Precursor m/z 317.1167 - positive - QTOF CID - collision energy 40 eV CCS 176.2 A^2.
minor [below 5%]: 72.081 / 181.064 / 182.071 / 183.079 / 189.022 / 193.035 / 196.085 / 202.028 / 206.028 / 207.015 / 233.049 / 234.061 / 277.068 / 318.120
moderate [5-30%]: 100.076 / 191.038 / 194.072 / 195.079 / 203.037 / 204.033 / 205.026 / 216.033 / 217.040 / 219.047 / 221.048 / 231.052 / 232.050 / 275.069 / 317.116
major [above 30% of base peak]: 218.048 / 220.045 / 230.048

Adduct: [M+H]+
Formula: C16H17ClN4O
Smiles: CC(C)NC(=O)CN(C)c1c(C#N)cnc2ccc(Cl)cc12
